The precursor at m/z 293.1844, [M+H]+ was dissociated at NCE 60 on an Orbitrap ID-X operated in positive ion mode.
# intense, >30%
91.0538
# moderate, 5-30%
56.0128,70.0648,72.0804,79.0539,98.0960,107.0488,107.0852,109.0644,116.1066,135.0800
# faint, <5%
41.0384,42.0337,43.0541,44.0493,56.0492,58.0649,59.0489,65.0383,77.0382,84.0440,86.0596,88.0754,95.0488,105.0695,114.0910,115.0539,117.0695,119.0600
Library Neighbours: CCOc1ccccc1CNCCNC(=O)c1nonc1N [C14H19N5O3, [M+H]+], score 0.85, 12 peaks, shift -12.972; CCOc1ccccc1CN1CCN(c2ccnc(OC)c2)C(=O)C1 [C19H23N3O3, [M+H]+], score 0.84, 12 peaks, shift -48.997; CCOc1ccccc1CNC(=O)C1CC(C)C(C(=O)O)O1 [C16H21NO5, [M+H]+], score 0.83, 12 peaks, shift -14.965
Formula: C16H24N2O3
Diagnostic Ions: 91.0538 = benzyl/tropylium
Groups: urea, benzene ring
Smiles: CCOc1ccccc1CNC(=O)N1CCCOC(C)C1
Name: N-[(2-ethoxyphenyl)methyl]-2-methyl-1,4-oxazepane-4-carboxamide
